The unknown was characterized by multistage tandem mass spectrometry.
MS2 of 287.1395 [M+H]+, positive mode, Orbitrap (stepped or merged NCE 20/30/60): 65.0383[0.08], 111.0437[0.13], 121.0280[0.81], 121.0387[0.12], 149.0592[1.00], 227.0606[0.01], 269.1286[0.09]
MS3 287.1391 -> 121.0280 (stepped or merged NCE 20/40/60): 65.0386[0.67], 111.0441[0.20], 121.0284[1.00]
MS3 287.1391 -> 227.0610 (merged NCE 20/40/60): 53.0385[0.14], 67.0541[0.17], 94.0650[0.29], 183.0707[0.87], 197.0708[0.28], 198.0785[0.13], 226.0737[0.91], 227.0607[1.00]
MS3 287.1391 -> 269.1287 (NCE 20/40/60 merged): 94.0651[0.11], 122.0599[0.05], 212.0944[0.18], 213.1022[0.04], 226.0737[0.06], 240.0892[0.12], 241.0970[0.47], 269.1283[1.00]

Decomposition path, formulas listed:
C16H19N2O3+ -(C9H14N2O)-> C7H5O2+
C16H19N2O3+ -(H12O3)-> C16H7N2+
C16H19N2O3+ -(H2O)-> C16H17N2O2+
FORMULA: C16H18N2O3
SMILES: CCOc1ccc(C(=O)Nc2c(C)ccn(C)c2=O)cc1
